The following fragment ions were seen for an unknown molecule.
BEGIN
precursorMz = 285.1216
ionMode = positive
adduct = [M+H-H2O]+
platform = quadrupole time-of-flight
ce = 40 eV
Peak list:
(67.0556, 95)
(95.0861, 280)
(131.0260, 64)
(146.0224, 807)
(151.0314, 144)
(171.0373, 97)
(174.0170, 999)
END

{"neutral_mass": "302.1242", "formula": "C14H17F3N2O2", "rdbe": "6", "smiles": "O=C(NCC(O)C1CCCC1)c1cccnc1C(F)(F)F", "name": "N-(2-cyclopentyl-2-hydroxyethyl)-2-(trifluoromethyl)pyridine-3-carboxamide"}
